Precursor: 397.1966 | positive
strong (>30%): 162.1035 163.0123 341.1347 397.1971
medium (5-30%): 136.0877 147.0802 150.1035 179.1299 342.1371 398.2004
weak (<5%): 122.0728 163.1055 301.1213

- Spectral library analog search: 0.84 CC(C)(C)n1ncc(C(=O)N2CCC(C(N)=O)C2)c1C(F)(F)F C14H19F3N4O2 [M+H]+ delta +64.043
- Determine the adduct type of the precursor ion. [M+H]+
- Formulas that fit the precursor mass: C18H23F3N6O (+2.0 ppm), C12H26ClFN10O2 (-4.9 ppm), C13H30ClN8O2P (-6.2 ppm), C11H28F3N6O4P (+7.9 ppm), C16H32N2O7S (-9.3 ppm); 89 CHNOPSFCl formulas within 10 ppm
- Elemental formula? C18H23F3N6O
- Losses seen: C4H8 (butene) to 341.1347
- Which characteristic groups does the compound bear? amide, piperidine, pyrazole, pyrimidine, trifluoromethyl
- Inferred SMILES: CC(C)(C)n1ncc(C(=O)N2CCCC(c3ccnc(N)n3)C2)c1C(F)(F)F
- MS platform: Bruker timsTOF Pro 2
- Collision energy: 20/40/60 eV combined
- Collision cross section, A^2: 184.7
